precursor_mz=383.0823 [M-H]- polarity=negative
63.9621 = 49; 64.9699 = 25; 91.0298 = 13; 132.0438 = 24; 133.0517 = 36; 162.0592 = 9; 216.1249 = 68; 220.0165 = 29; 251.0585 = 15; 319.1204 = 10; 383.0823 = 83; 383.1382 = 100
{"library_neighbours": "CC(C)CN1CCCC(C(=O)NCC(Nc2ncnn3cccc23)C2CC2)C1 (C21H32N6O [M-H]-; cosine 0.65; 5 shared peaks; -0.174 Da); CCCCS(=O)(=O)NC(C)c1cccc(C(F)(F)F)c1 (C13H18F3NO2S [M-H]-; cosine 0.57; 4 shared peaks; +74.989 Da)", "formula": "C17H21ClN2O4S", "neutral_losses": "O2S (sulfur dioxide) to 319.1204", "groups": "amide; sulfone; benzene ring; aryl chloride", "smiles": "Clc1cccc(C=CC(=O)NCC(=O)N(C)C2CCS(=O)(=O)CC2)c1", "instrument": "Orbitrap ID-X", "collision_energy": "NCE 20/30/60 merged"}
